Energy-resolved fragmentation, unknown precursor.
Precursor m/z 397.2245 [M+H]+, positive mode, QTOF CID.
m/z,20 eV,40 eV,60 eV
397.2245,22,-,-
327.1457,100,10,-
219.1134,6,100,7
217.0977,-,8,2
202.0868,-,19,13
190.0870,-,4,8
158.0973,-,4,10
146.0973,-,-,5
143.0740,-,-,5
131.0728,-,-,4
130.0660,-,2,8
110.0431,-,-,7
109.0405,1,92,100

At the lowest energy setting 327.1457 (C17H19N4O3+) is the base peak; at the highest, 109.0405 (C5H5N2O+) is.
formula	C22H28N4O3
smiles	CCC(CC)n1nc(C)cc1C(=O)N1CCc2c(cccc2N2CCOC2=O)C1
